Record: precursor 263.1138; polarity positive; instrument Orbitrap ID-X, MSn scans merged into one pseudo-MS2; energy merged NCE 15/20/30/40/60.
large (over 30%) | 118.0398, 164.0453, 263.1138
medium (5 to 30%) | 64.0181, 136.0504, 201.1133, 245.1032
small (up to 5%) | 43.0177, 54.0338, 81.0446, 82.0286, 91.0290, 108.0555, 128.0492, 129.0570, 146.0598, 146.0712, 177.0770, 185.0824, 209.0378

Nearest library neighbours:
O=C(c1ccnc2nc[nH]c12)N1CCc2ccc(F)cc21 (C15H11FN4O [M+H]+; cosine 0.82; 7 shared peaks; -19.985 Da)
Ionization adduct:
[M+H]+
Candidate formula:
C12H14N4O3
What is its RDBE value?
8
Top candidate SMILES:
CN(CCCC(=O)O)C(=O)c1ncnc2[nH]ccc12
